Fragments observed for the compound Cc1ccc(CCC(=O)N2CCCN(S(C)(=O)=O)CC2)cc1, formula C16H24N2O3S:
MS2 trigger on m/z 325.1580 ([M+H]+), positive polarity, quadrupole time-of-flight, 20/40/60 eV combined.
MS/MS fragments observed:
77.038 48 C6H5+, 79.054 51 C6H7+, 91.054 51 C7H7+, 99.092 90 C5H11N2+, 101.107 168 C5H13N2+, 103.054 41 C8H7+, 105.070 601 C8H9+, 117.070 31 C9H9+, 119.086 262 C9H11+, 179.085 1000, 181.082 60, 325.159 244 C16H25N2O3S+
Collision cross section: 171.7
